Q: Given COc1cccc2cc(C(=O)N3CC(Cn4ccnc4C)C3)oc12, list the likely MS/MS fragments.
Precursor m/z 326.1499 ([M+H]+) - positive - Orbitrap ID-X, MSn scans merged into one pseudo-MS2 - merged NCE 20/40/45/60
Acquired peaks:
63.0228 13, 65.0385 16, 76.0306 12, 83.0601 7 (C4H7N2+), 89.0384 65 (C7H5+), 91.0541 11 (C7H7+), 117.0334 16 (C8H5O+), 119.0490 37 (C8H7O+), 121.0758 6 (C7H9N2+), 123.0915 20 (C7H11N2+), 175.0389 100 (C10H7O3+), 326.1501 92 (C18H20N3O3+)
